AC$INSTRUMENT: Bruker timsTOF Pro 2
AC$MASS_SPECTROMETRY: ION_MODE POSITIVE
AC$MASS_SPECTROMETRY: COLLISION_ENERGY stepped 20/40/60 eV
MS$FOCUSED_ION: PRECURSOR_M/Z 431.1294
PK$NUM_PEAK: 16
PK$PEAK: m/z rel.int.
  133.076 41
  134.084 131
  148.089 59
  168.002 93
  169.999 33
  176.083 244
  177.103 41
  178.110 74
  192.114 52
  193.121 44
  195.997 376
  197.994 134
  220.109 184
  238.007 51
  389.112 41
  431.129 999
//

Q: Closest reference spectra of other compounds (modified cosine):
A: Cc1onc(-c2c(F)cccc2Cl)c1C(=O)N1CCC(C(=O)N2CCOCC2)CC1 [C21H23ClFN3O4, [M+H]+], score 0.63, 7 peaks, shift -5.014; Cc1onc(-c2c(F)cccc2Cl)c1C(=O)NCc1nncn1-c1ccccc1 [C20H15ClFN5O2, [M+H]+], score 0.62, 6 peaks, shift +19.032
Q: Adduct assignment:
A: [M+H]+
Q: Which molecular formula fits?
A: C21H20ClFN4O3
Q: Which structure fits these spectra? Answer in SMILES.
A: c1cc(CNC(=O)c2c(-c3c(F)cccc3Cl)noc2C)cc(N2CCOCC2)n1
Q: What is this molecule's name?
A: 3-(2-chloro-6-fluorophenyl)-5-methyl-N-{[2-(morpholin-4-yl)pyridin-4-yl]methyl}-1,2-oxazole-4-carboxamide
